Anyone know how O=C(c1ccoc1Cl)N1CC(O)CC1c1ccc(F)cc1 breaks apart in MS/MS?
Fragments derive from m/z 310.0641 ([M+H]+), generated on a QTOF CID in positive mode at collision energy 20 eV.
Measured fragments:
**5–30 %** 188.0114 147.0610 146.0012 292.0544 214.0272
**> 30 %** 128.9744 310.0648
